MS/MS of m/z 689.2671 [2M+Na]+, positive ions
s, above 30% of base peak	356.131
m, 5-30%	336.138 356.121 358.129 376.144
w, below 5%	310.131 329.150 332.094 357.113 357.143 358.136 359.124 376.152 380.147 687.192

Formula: C18H23NO3S
Instrument: Bruker timsTOF Pro 2
Collision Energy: 20 eV
Ccs: 257.5
